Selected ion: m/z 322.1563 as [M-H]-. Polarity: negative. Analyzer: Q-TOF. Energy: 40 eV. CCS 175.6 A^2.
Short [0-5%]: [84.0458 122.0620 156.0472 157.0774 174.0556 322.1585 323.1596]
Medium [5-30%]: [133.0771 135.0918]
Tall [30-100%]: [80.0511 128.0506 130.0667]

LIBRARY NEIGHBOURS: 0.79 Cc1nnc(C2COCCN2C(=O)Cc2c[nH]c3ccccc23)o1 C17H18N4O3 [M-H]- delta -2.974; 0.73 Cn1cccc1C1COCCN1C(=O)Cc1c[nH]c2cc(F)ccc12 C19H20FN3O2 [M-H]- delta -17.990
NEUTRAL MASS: 323.1634
FORMULA: C19H21N3O2
SMILES: Cn1cccc1C1COCCN1C(=O)Cc1c[nH]c2ccccc12
